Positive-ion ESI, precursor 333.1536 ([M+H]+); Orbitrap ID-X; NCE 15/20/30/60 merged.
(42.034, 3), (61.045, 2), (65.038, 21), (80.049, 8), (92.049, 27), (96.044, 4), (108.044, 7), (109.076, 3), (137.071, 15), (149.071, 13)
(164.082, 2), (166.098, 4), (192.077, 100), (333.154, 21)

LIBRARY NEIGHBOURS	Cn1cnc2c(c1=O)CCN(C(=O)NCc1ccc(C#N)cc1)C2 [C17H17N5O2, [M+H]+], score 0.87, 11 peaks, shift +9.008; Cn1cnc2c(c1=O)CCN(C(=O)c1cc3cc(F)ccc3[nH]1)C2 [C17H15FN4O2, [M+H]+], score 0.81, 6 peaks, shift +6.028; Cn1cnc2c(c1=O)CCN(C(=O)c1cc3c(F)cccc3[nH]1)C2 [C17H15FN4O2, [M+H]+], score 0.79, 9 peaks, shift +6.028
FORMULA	C14H19F3N4O2
GROUPS	urea, pyrimidine, trifluoromethyl
SMILES	CC(C)C(NC(=O)N1CCc2c(ncn(C)c2=O)C1)C(F)(F)F
